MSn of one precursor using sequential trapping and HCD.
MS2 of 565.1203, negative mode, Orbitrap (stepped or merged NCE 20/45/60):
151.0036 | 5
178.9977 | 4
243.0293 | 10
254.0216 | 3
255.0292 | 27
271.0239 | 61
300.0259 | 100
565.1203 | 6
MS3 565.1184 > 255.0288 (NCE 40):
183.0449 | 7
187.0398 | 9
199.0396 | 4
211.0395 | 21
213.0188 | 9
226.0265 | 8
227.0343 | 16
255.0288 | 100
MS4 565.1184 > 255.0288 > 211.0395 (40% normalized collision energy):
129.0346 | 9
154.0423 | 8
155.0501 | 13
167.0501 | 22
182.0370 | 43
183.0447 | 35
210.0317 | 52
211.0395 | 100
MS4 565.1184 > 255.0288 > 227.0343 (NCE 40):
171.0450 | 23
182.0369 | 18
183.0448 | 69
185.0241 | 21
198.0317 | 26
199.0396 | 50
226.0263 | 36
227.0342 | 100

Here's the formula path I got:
C25H25O15- -(C11H18O10)-> C14H7O5- -(CO2)-> C13H7O3-
C25H25O15- -(C11H18O10)-> C14H7O5- -(CO)-> C13H7O4-
Q: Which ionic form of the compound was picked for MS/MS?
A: [M-H]-
Q: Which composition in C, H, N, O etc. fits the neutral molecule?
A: C25H26O15
Q: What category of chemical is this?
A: Phenylpropanoids and polyketides > Flavonoids > Flavonoid glycosides
Q: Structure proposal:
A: O=c1c(OC2OC(CO)C(O)C2OC2OCC(O)C(O)C2O)c(-c2ccc(O)c(O)c2)oc2cc(O)cc(O)c12
Q: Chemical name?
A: Quercetin 3-xylosyl-(1->2)-alpha-L-arabinofuranoside
Q: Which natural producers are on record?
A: Persoonia gunnii, Cenarrhenes nitida, Bellendena montana, Andromeda polifolia
